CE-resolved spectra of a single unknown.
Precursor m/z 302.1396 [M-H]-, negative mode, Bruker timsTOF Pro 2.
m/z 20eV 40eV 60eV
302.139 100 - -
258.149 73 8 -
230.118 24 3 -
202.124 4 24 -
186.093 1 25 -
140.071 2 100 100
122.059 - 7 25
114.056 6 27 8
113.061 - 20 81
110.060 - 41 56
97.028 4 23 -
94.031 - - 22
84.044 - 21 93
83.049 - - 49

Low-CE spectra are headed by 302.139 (C17H20NO4-); high-CE spectra are headed by 140.071 (C7H10NO2-).
Main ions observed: 258.149 C16H20NO2-, 230.118 C14H16NO2-, 202.124 C13H16NO-, 186.093 C12H12NO-, 140.071 C7H10NO2-, 122.059 C7H8NO-, 114.056 C5H8NO2-, 113.061 C6H9O2-
Anyone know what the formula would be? C17H21NO4
Compound: 2-[1-(oxolane-2-carbonyl)piperidin-4-yl]benzoic acid
Suggested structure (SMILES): O=C(O)c1ccccc1C1CCN(C(=O)C2CCCO2)CC1
